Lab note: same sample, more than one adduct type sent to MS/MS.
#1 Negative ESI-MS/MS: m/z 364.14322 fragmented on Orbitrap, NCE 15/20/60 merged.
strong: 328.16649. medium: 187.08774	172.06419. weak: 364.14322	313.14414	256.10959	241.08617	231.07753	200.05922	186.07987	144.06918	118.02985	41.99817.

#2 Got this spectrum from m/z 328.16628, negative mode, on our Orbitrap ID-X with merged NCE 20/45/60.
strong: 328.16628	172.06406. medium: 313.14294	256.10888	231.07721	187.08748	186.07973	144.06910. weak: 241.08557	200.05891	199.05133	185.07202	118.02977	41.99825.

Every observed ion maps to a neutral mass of 329.1738 from 364.14322 as [M+Cl]-, 329.1736 from 328.16628 as [M-H]-.
Formula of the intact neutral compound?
C18H23N3O3
Major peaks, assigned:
from the [M-H]- precursor, 313.14294 C17H19N3O3-, 256.10888 C14H14N3O2-, 187.08748 C11H11N2O-, 186.07973 C11H10N2O-, 172.06406 C10H8N2O-
Which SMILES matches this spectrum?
COc1cccc(-c2nc(C(=O)N3CCOCC3(C)C)c(C)[nH]2)c1
